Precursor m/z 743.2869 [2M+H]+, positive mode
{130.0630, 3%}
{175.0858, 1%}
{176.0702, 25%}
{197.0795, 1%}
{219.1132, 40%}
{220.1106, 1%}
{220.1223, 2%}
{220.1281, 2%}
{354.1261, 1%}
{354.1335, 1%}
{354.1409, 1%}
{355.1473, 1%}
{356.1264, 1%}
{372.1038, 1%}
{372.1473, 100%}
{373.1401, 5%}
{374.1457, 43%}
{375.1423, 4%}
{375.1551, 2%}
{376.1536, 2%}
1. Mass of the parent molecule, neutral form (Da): 371.1401
2. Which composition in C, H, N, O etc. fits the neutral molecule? C20H22ClN3O2
3. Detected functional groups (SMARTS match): amide; secondary amine; benzene ring; pyridine; piperazine; aryl chloride
4. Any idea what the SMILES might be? O=C(c1cc2c([nH]c1=O)CCCC2)N1CCNCC1c1cccc(Cl)c1
5. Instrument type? Bruker timsTOF Pro 2
6. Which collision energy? 20/40/60 eV combined
7. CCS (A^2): 277.6
